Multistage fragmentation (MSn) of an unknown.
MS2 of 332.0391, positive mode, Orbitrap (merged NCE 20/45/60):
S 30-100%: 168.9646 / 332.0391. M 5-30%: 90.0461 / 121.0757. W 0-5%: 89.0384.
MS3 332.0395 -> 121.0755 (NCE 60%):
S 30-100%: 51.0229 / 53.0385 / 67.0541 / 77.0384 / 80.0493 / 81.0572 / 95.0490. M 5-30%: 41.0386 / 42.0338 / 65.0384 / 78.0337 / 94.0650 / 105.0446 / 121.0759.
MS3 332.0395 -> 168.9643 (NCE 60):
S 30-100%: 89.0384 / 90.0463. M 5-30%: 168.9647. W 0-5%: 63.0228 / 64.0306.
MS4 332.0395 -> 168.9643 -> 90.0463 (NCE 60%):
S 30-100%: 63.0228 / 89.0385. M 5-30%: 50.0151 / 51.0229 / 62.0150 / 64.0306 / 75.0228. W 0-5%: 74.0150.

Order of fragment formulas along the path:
C15H15BrN3O+ -(C8H6BrNO)-> C7H9N2+
C15H15BrN3O+ -(C8H9N3O)-> C7H6Br+ -(Br)-> C7H6+
{"adduct": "[M+H]+", "formula": "C15H14BrN3O", "smiles": "O=C(NCc1ccc(Br)cc1)c1cc2c(nn1)CCC2"}
